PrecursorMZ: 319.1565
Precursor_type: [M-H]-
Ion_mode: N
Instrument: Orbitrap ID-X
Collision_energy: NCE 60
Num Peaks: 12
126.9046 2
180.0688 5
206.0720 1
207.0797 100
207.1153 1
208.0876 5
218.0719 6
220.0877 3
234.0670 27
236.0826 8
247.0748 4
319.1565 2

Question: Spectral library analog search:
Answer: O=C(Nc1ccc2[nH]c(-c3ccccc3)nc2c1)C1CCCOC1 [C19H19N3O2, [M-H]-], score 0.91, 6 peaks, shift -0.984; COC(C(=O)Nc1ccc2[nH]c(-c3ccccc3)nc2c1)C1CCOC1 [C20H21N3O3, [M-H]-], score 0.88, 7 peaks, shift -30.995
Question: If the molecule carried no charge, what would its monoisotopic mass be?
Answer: 320.1637
Question: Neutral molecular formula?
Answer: C19H20N4O
Question: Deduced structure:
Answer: CN1CCCC1C(=O)Nc1ccc(-c2nc3ccccc3[nH]2)cc1
